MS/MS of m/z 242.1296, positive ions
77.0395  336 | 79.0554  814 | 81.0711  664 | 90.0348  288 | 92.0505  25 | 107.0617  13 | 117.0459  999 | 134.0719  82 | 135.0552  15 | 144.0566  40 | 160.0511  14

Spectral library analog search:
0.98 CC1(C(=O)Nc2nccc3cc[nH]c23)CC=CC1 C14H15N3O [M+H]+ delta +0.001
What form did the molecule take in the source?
[M+H-H2O]+
Neutral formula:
C14H17N3O2
Compound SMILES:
O=C1CCC(CC(=O)N2CCc3ncccc32)CN1
Which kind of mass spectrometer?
Bruker timsTOF Pro 2
Energy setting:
60 eV
CCS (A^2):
154.8
